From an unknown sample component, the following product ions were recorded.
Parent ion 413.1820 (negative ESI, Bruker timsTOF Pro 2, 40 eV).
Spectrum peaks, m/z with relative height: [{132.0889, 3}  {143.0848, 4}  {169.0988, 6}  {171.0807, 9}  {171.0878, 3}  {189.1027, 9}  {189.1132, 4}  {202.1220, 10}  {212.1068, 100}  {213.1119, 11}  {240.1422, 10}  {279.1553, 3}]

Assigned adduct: [M+HCOO]-. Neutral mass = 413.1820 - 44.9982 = 368.1838 Da.
Of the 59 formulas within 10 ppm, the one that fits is C20H24N4O3 (-2.8 ppm, RDBE 11).
Peak-by-peak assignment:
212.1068 C14H14NO-, loss of C7H11N3O4
202.1220 C13H16NO-, loss of C8H9N3O4
171.0807 C12H11O-, loss of C9H14N4O4
143.0848 C11H11-, loss of C10H14N4O5
Substructure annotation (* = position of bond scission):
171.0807 *C(=O)C1CC1c1ccc(C)c(C)c1
143.0848 *C1CC1c1ccc(C)c(C)c1
Spectrum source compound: Cc1ccc(C2CC2C(=O)N2CCCC(n3cc(C(=O)O)nn3)C2)cc1C, C20H24N4O3.
Alternative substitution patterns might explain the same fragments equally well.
